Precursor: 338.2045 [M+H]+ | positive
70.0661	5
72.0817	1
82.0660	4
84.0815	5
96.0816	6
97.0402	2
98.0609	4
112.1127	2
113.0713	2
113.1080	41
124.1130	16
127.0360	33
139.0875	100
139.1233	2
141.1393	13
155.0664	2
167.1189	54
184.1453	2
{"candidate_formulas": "C13H23N9O2 (-0.7 ppm), C18H25F2N3O (+1.9 ppm), C13H28FN5O2S (+7.3 ppm); 22 CHNOPSFCl formulas within 10 ppm", "formula": "C18H25F2N3O", "smiles": "Fc1ccc(F)c(C(CC)NC(=O)N2CCC(N3CCCC3)C2)c1", "instrument": "Bruker timsTOF Pro 2", "collision_energy": "40 eV", "ccs": "174.8"}
